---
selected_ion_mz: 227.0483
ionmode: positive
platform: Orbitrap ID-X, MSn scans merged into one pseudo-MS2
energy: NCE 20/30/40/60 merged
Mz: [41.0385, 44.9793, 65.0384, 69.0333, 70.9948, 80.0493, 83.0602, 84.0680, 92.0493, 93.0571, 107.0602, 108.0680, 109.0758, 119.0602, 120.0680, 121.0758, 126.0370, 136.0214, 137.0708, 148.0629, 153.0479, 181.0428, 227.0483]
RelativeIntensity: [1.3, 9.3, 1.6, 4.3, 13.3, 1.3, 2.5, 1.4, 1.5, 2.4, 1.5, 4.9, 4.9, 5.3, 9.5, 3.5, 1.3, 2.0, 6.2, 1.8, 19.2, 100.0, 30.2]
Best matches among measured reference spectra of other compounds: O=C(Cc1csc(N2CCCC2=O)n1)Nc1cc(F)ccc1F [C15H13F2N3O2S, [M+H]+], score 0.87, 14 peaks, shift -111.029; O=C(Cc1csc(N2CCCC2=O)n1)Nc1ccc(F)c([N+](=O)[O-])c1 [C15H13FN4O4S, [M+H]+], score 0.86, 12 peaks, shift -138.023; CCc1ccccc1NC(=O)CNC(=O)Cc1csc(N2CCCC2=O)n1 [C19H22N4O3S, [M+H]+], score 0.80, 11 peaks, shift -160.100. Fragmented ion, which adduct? [M+H]+. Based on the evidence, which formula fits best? C9H10N2O3S. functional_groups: carboxylic acid, lactam, thiazole. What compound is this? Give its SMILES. O=C(O)Cc1csc(N2CCCC2=O)n1.
